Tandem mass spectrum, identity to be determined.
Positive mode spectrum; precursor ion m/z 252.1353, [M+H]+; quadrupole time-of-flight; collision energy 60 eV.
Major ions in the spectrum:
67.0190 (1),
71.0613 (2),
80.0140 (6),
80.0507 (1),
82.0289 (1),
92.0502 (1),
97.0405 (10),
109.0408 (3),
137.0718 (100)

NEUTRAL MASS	251.1270
FORMULA	C12H17N3O3
RDBE	6
SMILES	O=C(NCc1cc2n(n1)CCCO2)C1CCOC1
NAME	(3S)-N-({5H,6H,7H-pyrazolo[3,2-b][1,3]oxazin-2-yl}methyl)oxolane-3-carboxamide
